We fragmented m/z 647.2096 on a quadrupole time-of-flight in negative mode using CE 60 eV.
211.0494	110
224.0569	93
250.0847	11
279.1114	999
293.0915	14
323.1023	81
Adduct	[2M-H]-
Formula	C16H15F3N2O2
Precursor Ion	C32H29F6N4O4-
Fragments	279.1114 C15H14F3N2-, 211.0494 C10H6F3N2-
Smiles	CC1(C(=O)O)CCN(c2ccnc3cc(C(F)(F)F)ccc23)C1
